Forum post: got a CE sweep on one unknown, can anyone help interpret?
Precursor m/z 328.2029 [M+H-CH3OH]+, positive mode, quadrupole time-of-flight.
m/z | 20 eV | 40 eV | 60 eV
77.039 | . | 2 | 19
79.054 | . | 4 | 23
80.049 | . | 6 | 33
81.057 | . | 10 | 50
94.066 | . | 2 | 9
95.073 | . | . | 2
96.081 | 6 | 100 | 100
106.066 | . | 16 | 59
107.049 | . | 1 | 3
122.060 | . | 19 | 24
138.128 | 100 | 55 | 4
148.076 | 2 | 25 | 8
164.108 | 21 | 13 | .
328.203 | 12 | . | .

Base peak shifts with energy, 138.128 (C9H16N+) first, then 96.081 (C6H10N+) at the top of the ramp.
What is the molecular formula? C20H29N3O3. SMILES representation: CNC(=O)c1ccc(CNC(=O)N2CC(C)OC3(CCCCC3)C2)cc1.
